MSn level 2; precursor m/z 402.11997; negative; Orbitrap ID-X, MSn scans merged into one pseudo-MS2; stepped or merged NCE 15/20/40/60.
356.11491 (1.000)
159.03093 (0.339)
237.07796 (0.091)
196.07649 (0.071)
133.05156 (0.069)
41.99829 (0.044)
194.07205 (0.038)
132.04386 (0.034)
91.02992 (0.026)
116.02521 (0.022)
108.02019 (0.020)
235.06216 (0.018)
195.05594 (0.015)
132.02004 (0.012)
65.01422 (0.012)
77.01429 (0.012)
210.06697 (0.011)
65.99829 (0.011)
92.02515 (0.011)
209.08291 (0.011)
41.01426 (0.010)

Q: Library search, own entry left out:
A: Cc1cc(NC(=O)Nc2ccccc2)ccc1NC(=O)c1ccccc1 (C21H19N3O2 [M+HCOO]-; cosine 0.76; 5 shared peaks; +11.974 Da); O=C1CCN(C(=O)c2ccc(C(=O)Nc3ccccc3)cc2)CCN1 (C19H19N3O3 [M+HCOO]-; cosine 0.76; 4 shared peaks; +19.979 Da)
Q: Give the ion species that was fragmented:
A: [M+HCOO]-
Q: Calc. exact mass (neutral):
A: 357.1226
Q: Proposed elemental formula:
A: C20H15N5O2
Q: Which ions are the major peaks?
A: 356.11491 C20H14N5O2-; 237.07796 C13H9N4O-; 196.07649 C13H10NO-; 159.03093 C7H3N4O-; 133.05156 C6H5N4-
Q: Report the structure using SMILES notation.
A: O=C(Nc1ccccc1)c1cccc(C(=O)Nc2ccc3nncn3c2)c1
